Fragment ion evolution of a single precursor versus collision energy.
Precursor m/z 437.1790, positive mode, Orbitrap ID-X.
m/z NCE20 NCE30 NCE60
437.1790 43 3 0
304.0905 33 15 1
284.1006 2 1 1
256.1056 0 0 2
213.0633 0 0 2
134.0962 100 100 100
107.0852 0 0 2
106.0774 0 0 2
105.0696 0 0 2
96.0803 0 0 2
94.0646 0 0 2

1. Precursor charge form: [M+H]+
2. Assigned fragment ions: 304.0905 C12H13F3N3O3+; 134.0962 C9H12N+
3. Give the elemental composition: C21H23F3N4O3
4. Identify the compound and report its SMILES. Cc1ccc(N2CC(C(=O)N3CCC(c4nnc(C(F)(F)F)o4)CC3)CC2=O)cc1C
